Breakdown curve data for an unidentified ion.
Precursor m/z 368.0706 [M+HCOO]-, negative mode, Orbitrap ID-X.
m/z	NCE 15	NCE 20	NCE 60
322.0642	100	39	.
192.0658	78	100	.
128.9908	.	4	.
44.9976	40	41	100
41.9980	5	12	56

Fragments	322.0642 C16H14ClFNO3-, 192.0658 C10H10NO3-, 41.9980 CNO-
Formula	C16H15ClFNO3
Smiles	O=C(NCC1(O)CCCc2occc21)c1c(F)cccc1Cl
